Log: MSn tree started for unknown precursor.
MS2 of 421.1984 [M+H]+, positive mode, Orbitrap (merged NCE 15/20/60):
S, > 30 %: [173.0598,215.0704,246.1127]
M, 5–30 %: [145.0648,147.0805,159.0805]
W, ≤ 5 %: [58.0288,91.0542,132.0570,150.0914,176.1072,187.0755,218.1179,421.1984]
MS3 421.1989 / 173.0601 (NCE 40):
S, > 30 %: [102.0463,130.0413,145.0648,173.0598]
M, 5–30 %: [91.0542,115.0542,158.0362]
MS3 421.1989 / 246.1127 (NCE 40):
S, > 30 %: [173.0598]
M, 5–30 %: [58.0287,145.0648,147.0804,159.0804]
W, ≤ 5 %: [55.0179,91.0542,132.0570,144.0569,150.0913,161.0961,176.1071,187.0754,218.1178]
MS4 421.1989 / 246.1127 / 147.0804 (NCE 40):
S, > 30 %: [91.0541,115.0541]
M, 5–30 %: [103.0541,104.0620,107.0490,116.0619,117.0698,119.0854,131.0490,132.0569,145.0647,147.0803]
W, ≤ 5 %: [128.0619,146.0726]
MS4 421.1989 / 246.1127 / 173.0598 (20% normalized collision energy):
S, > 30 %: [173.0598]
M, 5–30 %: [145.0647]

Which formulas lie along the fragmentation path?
C22H25N6O3+, minus C11H16N6O gives C11H9O2+
C22H25N6O3+, minus C8H9N5 gives C14H16NO3+, minus C4H5NO2 gives C10H11O+
C22H25N6O3+, minus C8H9N5 gives C14H16NO3+, minus C3H7NO gives C11H9O2+
1. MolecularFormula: C22H24N6O3
2. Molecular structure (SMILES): COc1ccc(C2C(C(=O)NCc3nnnn3-c3ccccc3)CCC(=O)N2C)cc1
